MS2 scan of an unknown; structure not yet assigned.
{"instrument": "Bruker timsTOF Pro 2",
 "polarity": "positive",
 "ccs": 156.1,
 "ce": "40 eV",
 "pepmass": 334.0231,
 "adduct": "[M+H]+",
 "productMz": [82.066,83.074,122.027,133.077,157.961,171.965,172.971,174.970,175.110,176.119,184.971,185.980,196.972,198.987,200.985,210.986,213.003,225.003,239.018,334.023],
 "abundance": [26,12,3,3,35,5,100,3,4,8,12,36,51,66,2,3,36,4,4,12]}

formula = C11H16BrN3O2S
smiles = CC1CN(c2ncccc2Br)CCN1S(C)(=O)=O
